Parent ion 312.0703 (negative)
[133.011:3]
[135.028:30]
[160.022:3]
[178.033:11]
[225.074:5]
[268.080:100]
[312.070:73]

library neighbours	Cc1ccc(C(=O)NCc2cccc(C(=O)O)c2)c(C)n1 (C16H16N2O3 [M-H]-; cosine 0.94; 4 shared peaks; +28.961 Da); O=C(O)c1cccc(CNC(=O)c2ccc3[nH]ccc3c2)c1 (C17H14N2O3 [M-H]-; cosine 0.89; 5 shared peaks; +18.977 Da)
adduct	[M-H]-
formula	C17H15NO3S
neutral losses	CO2 (carbon dioxide) to 268.080
groups	carboxylic acid; amide; thioether; benzene ring
smiles	O=C(O)c1ccc(CNC(=O)C2CSc3ccccc32)cc1
instrument	Bruker timsTOF Pro 2
collision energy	20/40/60 eV combined
ccs	184.2
